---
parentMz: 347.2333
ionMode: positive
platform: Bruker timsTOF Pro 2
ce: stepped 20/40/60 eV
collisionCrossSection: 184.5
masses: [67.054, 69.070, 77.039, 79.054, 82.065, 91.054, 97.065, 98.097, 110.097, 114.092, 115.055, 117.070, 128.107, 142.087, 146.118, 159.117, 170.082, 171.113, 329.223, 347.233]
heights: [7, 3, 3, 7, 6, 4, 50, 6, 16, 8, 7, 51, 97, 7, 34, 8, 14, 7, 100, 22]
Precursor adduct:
[M+H]+
Exact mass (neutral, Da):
346.2256
Q: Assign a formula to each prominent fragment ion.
329.223 C20H29N2O2+; 146.118 C7H16NO2+; 128.107 C7H14NO+; 117.070 C9H9+; 97.065 C6H9O+
Which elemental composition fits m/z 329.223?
C20H29N2O2+
Which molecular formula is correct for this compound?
C20H30N2O3
Report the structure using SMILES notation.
CN(CC1(O)CCOCC1)C(=O)NCC1(C)CCCc2ccccc21
